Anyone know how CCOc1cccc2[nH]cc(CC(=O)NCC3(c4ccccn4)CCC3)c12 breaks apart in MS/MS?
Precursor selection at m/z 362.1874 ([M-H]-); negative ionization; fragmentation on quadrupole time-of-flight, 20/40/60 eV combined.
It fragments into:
above 30% of base peak: 145.054 [C9H7NO-],333.149 [C20H19N3O2-],362.188 [C22H24N3O2-]
5-30%: 144.046 [C9H6NO-]
below 5%: 171.033 [C10H5NO2-]
CCS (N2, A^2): 183.1
